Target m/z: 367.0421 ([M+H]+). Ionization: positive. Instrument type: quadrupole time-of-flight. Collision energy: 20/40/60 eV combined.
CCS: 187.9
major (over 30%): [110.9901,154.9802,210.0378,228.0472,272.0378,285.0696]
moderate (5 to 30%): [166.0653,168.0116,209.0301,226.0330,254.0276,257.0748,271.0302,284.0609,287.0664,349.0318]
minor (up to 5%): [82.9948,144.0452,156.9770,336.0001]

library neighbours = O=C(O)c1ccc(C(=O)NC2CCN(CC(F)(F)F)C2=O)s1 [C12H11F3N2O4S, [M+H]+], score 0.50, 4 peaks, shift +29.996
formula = C15H14N2O5S2
smiles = CNS(=O)(=O)c1ccc2c(c1)N(C(=O)c1ccc(C(=O)O)s1)CC2
